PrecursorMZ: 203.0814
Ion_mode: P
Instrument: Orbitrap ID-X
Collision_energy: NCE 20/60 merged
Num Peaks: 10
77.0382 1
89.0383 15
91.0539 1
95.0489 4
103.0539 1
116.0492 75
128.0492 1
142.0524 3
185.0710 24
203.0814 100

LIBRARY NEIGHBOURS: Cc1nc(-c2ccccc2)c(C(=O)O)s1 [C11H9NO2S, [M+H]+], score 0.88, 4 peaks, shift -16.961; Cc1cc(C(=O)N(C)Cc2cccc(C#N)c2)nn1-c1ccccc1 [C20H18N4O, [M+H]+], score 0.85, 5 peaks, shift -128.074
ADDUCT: [M+H]+
CANDIDATE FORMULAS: C11H10N2O2 (-0.5 ppm), C8H14ClF3 (+2.5 ppm), C6H11ClN6 (+3.7 ppm)
FORMULA: C11H10N2O2
PRECURSOR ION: C11H11N2O2+
FRAGMENTS: 185.0710 C11H9N2O+
GROUPS: carboxylic acid, benzene ring, pyrazole
SMILES: Cn1nc(C(=O)O)cc1-c1ccccc1
